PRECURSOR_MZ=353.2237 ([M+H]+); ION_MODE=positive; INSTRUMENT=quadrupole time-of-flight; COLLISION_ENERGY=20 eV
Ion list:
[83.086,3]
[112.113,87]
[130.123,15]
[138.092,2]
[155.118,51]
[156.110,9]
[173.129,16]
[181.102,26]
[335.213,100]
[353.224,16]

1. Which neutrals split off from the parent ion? H2O (water) to 335.213
2. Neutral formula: C22H28N2O2
3. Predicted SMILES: CC1(O)CCCN(C(=O)NC(Cc2ccccc2)c2ccccc2)CC1
